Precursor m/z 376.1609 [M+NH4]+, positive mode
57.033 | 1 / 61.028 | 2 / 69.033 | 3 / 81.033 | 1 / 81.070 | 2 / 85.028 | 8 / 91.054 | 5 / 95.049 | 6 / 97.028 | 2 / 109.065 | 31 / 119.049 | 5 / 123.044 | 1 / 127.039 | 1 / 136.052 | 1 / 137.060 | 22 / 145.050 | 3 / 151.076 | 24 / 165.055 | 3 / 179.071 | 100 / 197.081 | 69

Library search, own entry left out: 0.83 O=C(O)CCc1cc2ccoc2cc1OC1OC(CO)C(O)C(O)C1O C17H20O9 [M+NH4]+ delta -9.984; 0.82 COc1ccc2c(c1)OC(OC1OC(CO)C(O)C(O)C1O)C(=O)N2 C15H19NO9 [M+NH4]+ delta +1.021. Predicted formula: C16H22O9. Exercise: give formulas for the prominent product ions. 197.081 C10H13O4+, 179.071 C10H11O3+, 151.076 C9H11O2+, 137.060 C8H9O2+, 109.065 C7H9O+, 95.049 C6H7O+, 91.054 C7H7+, 85.028 C4H5O2+. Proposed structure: COc1c(CCC(=O)O)cccc1OC1OC(CO)C(O)C(O)C1O. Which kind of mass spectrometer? Orbitrap ID-X. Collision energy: NCE 15/20/60 merged.
